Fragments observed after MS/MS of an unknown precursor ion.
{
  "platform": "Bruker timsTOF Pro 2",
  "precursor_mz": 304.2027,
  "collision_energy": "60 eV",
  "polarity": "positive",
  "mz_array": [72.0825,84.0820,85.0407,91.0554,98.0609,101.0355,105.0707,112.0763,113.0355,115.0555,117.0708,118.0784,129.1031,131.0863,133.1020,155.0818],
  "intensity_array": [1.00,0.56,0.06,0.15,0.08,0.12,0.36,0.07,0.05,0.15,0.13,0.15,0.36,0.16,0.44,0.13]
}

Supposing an [M+H]+ ion, M works out to 304.2027 - 1.0073 = 303.1954 Da.
10 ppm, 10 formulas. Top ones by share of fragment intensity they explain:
C10H25N9S +0.2 ppm, 53%
C17H25N3O2 +2.5 ppm, 75%
C10H22FN9O +7.5 ppm, 59%
The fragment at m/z 101.0355 argues against C10H22FN9O, since only C17H25N3O2 gives a fit, namely C3H5N2O2+.
In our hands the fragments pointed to C17H25N3O2: +2.5 ppm, RDBE 7.
Taking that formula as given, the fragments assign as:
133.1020 C10H13+, loss of C7H13N3O2
131.0863 C10H11+, loss of C7H15N3O2
129.1031 C6H13N2O+, loss of C11H13NO
118.0784 C9H10+, loss of C8H16N3O2
115.0555 C9H7+, loss of C8H19N3O2
105.0707 C8H9+, loss of C9H17N3O2
91.0554 C7H7+, loss of C10H19N3O2; benzyl/tropylium
84.0820 C5H10N+, loss of C12H16N2O2
72.0825 C4H10N+, loss of C13H16N2O2
Conclusion: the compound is C(Cc1cc(C)cc(C)c1)NC(=O)NCC(=O)N1CCCC1, formula C17H25N3O2.
